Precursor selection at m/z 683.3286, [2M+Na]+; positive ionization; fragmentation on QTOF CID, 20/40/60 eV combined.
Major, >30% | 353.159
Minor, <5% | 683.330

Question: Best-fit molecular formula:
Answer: C17H22N4O3
Question: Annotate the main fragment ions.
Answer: 353.159 C17H22N4NaO3+
